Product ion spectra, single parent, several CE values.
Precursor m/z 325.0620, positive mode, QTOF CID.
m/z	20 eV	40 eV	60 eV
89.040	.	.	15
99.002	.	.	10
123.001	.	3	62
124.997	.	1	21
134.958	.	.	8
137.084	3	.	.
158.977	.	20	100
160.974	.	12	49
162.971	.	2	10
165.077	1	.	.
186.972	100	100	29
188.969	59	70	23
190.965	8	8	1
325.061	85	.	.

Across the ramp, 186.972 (C8H5Cl2O+) is the base peak at the low end and 158.977 (C7H5Cl2+) at the high end.
Adduct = [M+H]+
Fragments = 186.972 C8H5Cl2O+; 158.977 C7H5Cl2+; 123.001 C7H4Cl+; 89.040 C7H5+
Formula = C14H14Cl2N4O
Smiles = Cc1ccc(C(=O)N2CCC(c3nnc[nH]3)C2)c(Cl)c1Cl
